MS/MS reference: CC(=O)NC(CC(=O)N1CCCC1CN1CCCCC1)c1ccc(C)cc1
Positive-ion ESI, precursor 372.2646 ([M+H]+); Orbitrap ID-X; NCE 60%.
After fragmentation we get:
228.139 999 C15H18NO+
145.065 660 C10H9O+
120.080 407 C8H10N+
84.080 272 C5H10N+
126.091 156 C7H12NO+
117.070 112 C9H9+
112.075 63 C6H10NO+
98.096 51 C6H12N+
195.149 26 C11H19N2O+
115.054 24 C9H7+
93.070 23 C7H9+
162.091 22 C10H12NO+
